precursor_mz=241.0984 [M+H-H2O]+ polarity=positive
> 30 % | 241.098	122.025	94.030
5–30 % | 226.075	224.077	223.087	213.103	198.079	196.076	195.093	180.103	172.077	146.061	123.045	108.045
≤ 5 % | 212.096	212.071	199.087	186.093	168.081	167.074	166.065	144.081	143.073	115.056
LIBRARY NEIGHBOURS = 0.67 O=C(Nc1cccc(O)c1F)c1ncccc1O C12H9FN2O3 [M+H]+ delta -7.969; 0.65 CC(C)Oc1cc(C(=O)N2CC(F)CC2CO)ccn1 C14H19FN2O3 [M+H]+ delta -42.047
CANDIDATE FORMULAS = C12H19O4P (-1.6 ppm), C14H14N2O3 (+4.8 ppm), C9H15ClN6O (+8.1 ppm), C9H12F2N6O (-9.2 ppm); 25 CHNOPSFCl formulas within 10 ppm
FORMULA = C14H14N2O3
PRECURSOR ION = C14H13N2O2+
FRAGMENTS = 226.075 C13H10N2O2+, 223.087 C14H11N2O+, 213.103 C13H13N2O+, 122.025 C6H4NO2+, 94.030 C5H4NO+
GROUPS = amide; alcohol; benzene ring; pyridine
SMILES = Cc1ccc(CO)cc1NC(=O)c1cc[nH]c(=O)c1
NAME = N-[5-(hydroxymethyl)-2-methylphenyl]-2-oxo-1,2-dihydropyridine-4-carboxamide
INSTRUMENT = Bruker timsTOF Pro 2
COLLISION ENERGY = stepped 20/40/60 eV
